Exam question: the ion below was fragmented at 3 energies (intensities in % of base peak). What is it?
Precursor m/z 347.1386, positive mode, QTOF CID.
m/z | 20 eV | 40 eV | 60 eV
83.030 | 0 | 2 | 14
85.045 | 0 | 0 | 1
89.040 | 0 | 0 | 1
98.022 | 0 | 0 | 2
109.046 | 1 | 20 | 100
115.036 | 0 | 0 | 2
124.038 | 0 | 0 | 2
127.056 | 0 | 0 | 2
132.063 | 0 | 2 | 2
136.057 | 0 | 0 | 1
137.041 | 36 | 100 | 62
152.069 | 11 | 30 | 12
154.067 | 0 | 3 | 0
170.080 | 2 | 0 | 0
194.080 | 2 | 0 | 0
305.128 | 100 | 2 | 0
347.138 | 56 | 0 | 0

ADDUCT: [M+H]+
FRAGMENTS: 305.128 C14H17F4N2O+; 152.069 C6H9F3N+
FORMULA: C16H18F4N2O2
SMILES: CC(=O)N1CC(NC(=O)c2ccc(C)c(F)c2)CCC1C(F)(F)F
